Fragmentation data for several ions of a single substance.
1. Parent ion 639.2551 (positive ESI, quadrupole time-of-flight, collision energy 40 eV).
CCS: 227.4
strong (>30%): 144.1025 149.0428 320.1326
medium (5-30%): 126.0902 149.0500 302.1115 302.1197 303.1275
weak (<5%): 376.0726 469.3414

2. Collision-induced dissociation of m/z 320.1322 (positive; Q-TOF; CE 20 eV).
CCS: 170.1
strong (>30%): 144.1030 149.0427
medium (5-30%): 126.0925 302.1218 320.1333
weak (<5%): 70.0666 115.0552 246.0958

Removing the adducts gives 319.1239 from 639.2551 as [2M+H]+, 319.1249 from 320.1322 as [M+H]+.
Question: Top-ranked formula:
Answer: C17H21NO3S
Question: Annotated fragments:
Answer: from the [2M+H]+ precursor, 320.1326 C17H22NO3S+; 302.1197 C17H20NO2S+; 149.0428 C9H9S+; 144.1025 C7H14NO2+; 126.0902 C7H12NO+
Question: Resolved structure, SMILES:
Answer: C(C(C)C(=O)O)N(C(=O)C1SCCc2ccccc21)C1CC1
